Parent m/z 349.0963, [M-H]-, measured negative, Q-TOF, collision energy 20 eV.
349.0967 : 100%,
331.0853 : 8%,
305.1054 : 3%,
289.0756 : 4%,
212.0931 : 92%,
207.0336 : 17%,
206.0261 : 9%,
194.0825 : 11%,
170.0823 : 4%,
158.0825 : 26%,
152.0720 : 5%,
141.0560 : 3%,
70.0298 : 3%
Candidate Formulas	C17H19ClN2O4 (+0.7 ppm), C14H20ClFN2O5 (-2.6 ppm), C18H20ClFN2S (+4.6 ppm), C11H21ClF2N2O6 (-5.8 ppm), C18H14N4O4 (+5.9 ppm); 105 CHNOPSFCl formulas within 10 ppm
Formula	C17H19ClN2O4
Fragments	331.0853 C17H16ClN2O3-; 289.0756 C15H14ClN2O2-; 207.0336 C10H8ClN2O-; 194.0825 C10H12NO3-; 170.0823 C8H12NO3-; 158.0825 C7H12NO3-; 152.0720 C8H10NO2-; 70.0298 C3H4NO-
Neutral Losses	H2O (water) to 331.0853; C2H4O2 (acetic acid) to 289.0756
Smiles	O=C(O)CC1(NCc2cc(-c3ccc(Cl)cc3)no2)CCOCC1
Name	2-[4-({[3-(4-chlorophenyl)-1,2-oxazol-5-yl]methyl}amino)oxan-4-yl]acetic acid
